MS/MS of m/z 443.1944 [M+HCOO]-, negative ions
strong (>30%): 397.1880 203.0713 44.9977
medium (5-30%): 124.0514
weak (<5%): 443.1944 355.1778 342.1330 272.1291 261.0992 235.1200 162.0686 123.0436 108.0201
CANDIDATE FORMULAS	C21H32ClFN2S (+0.8 ppm), C21H26N4O4 (+2.0 ppm), C13H31ClN8O2S (-4.3 ppm), C15H27N8O3P (+4.6 ppm); 41 CHNOPSFCl formulas within 5 ppm
FORMULA	C21H26N4O4
SMILES	CC(=O)Nc1cnn(C2CCN(C(=O)COc3cccc4c3OC(C)(C)C4)C2)c1
INSTRUMENT	Orbitrap ID-X, MSn scans merged into one pseudo-MS2
COLLISION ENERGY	merged NCE 15/20/40/60
